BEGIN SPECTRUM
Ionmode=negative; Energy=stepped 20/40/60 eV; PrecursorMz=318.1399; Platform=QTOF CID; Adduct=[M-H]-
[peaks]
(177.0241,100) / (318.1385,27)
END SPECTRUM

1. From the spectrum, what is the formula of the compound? C15H21N5OS
2. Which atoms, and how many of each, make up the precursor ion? C15H20N5OS-
3. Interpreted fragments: 177.0241 C7H5N4S-
4. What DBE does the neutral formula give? 8
5. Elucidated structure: CCC(CC)(CC)NC(=O)Nc1nnc(-c2ccccn2)s1
